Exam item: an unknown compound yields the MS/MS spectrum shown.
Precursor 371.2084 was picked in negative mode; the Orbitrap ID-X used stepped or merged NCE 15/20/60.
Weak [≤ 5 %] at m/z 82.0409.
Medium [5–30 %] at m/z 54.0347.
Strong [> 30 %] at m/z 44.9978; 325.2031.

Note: [M+HCOO]- assumed; M = 371.2084 - 44.9982 = 326.2102 Da.
5 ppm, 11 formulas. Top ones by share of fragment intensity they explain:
C9H24F2N10O -0.2 ppm, 100%
C19H26N4O -1.4 ppm, 100%
C14H26F4N4 +2.6 ppm, 100%
C12H23FN10 +3.3 ppm, 100%
C16H27FN4O2 -4.9 ppm, 100%
Coverage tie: C19H26N4O and C14H26F4N4. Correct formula C19H26N4O, mass error -1.4 ppm, RDBE 9.
Breaking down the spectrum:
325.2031 C19H25N4O-, loss of formic acid from the adduct (CH2O2)
82.0409 C3H4N3-, loss of C17H23NO3
Fragments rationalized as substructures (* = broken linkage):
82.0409 *c1cnnn1C
The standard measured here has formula C19H26N4O and structure Cn1nncc1CNC(=O)c1ccc2c(c1)C(C)(C)CCC2(C)C.
